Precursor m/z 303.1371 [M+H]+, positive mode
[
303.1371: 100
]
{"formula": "C16H19ClN4", "instrument": "Orbitrap ID-X", "collision_energy": "NCE 20%"}
